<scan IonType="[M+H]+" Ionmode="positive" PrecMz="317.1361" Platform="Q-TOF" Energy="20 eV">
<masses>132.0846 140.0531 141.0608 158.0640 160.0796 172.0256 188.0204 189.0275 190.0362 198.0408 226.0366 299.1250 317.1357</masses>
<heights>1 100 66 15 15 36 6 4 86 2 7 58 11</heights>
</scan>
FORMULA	C14H24N2O2S2
SMILES	s1cc(CS(=O)C(C)C(=O)NCC(C)C)nc1C(C)C
NAME	N-(2-methylpropyl)-2-{[2-(propan-2-yl)-1,3-thiazol-4-yl]methanesulfinyl}propanamide
